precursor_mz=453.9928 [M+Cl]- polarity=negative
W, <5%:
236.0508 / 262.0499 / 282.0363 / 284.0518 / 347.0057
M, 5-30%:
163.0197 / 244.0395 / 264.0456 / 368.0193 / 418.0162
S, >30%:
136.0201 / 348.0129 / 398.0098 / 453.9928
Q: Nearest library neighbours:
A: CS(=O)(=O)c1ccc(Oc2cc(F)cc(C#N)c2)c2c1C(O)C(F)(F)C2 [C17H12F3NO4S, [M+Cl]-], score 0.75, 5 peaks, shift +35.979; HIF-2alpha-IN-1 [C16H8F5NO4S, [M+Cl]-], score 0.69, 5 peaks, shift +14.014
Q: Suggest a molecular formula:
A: C17H10F5NO4S
Q: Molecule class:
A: Ethers
Q: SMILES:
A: N#Cc1cc(F)cc(Oc2ccc(S(=O)(=O)C(F)F)c3c2CC(F)(F)C3O)c1
Q: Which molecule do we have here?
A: (Rac)-PT2399
Q: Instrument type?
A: Orbitrap ID-X, MSn scans merged into one pseudo-MS2
Q: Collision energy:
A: stepped or merged NCE 15/20/40/60
